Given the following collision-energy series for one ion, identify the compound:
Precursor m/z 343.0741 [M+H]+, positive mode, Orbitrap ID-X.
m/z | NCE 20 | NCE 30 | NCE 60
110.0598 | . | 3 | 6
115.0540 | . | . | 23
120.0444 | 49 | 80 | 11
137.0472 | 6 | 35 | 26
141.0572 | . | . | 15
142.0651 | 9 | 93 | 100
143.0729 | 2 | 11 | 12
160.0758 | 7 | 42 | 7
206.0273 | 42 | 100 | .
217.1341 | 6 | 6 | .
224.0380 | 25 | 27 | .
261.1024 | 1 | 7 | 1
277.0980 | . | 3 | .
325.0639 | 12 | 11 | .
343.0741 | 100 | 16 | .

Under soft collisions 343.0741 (C17H15N2O4S+) leads; under hard collisions 142.0651 (C10H8N+) leads.
Fragments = 325.0639 C17H13N2O3S+, 206.0273 C10H8NO2S+, 143.0729 C10H9N+, 142.0651 C10H8N+, 137.0472 C7H7NO2+, 120.0444 C7H6NO+
Formula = C17H14N2O4S
Smiles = Cc1cc(S(=O)(=O)Nc2cccc(C(=O)O)c2)c2ncccc2c1
